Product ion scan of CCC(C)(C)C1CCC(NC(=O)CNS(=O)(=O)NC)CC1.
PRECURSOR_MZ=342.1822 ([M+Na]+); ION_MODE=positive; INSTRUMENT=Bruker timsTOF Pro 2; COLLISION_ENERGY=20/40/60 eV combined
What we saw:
{(190.1573,25)[C11H21NNa+] (190.1652,28) (249.1954,88)[C13H26N2NaO+] (283.1463,220) (311.1410,946)[C13H24N2NaO3S+] (342.1824,999)[C14H29N3NaO3S+]}
